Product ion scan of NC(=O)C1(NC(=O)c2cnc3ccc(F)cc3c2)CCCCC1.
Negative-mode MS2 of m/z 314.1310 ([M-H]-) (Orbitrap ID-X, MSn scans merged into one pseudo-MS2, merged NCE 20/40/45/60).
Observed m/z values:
41.9982/199 [CNO-], 49.0082/127, 50.0035/36 [C3N-], 73.0083/67, 126.0349/999 [C9H4N-], 146.0409/411 [C9H5FN-], 167.0824/519 [C8H11N2O2-], 296.1203/60 [C17H15FN3O-], 314.1310/749 [C17H17FN3O2-]
